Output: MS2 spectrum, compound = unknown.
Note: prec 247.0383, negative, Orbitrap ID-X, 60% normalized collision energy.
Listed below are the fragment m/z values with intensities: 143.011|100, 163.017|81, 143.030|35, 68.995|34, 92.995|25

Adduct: [M-H]-
Precursor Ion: C11H7F4O2-
Fragments: 163.017 C7H3F4-, 143.030 C10H4F-, 143.011 C7H2F3-
Formula: C11H8F4O2
Groups: carboxylic acid; benzene ring; trifluoromethyl; aryl fluoride
Smiles: O=C(O)C1(c2cc(F)cc(C(F)(F)F)c2)CC1
